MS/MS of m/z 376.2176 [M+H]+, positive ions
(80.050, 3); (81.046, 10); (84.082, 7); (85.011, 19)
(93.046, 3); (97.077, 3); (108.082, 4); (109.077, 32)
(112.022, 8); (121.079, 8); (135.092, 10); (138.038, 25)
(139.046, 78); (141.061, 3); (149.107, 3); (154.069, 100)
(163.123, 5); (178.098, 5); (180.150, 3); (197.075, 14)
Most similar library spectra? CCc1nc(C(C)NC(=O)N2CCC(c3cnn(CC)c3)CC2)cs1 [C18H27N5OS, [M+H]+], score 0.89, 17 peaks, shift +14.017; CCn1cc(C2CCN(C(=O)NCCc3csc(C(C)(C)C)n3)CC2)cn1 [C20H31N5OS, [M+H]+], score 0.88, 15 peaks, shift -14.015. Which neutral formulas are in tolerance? C13H28F3N5O4 (+2.6 ppm), C19H29N5OS (+2.8 ppm), C15H29N5O6 (-3.9 ppm), C11H25F4N9O (-4.0 ppm); 40 CHNOPSFCl formulas within 10 ppm. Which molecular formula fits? C19H29N5OS. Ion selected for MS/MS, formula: C19H30N5OS+. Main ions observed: 154.069 C8H12NS+, 139.046 C7H9NS+, 109.077 C6H9N2+. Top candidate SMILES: CCn1cc(C2CCN(C(=O)NCCc3csc(C(C)C)n3)CC2)cn1. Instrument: Bruker timsTOF Pro 2. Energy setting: 60 eV. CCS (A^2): 200.4.
